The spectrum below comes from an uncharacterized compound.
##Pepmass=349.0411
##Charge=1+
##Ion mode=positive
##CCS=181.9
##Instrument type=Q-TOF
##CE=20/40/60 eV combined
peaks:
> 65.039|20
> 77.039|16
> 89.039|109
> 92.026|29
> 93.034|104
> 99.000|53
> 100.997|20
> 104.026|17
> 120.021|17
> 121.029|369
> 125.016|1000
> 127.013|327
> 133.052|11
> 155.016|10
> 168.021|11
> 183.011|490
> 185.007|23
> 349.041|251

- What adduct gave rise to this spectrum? [M+H]+
- Candidate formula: C16H13ClN2O3S
- SMILES: c1(Cc2noc(-c3ccc(S(C)(=O)=O)cc3)n2)ccccc1Cl
